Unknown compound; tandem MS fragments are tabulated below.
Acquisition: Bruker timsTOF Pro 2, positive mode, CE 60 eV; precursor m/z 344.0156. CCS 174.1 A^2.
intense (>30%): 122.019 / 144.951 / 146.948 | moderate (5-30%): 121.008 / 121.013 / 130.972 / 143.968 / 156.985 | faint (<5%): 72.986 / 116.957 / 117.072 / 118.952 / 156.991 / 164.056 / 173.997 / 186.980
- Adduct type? [M+Na]+
- Neutral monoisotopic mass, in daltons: 321.0260
- Ion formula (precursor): C12H16ClNNaO3S2+
- Which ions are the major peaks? 173.997 C7H5NNaOS+; 144.951 C5H2ClOS+; 143.968 C5H3ClNS+
- The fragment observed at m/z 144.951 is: C5H2ClOS+
- Proposed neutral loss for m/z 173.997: C5H11ClO2S
- From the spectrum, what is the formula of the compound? C12H16ClNO3S2
- Rings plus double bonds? 5
- Functional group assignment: amide; thiophene; aryl chloride
- SMILES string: CC(CS(C)(=O)=O)N(C(=O)c1ccc(Cl)s1)C1CC1
